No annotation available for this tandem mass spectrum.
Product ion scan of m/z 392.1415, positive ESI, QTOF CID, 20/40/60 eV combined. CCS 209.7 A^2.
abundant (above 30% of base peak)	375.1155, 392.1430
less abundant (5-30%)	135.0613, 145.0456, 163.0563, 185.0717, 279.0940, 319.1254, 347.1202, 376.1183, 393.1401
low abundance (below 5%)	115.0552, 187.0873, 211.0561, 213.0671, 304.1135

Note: [M+H]+ assumed; M = 392.1415 - 1.0073 = 391.1342 Da.
Mass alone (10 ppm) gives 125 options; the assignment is C22H18FN3O3, error +2.6 ppm, RDBE 15.
Main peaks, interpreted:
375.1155 C22H16FN2O3+, loss of ammonia (H3N)
347.1202 C21H16FN2O2+, loss of formamide (or NH3 + CO) (CH3NO)
319.1254 C20H16FN2O+, loss of C2H3NO2
145.0456 C10H6F+, loss of C12H13N3O3
135.0613 C9H8F+, loss of C13H11N3O3
Likely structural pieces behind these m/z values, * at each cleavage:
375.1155 *C(=O)c1cccc(Oc2ccc(NC(=O)C3CC3c3ccc(F)cc3)cn2)c1
347.1202 *c1cccc(Oc2ccc(NC(=O)C3CC3c3ccc(F)cc3)cn2)c1
135.0613 *C1CC1c1ccc(F)cc1
It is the C22H18FN3O3 compound drawn as c1(Oc2ccc(NC(=O)C3CC3c3ccc(F)cc3)cn2)cccc(C(N)=O)c1.
